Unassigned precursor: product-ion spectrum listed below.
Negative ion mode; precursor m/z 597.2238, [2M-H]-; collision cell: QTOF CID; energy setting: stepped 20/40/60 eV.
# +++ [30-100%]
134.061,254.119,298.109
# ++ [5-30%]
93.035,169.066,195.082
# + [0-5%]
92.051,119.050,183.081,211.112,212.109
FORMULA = C17H17NO4
GROUPS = carboxylic acid, amide, benzene ring
SMILES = CC(NC(=O)CC(=O)O)c1ccccc1Oc1ccccc1
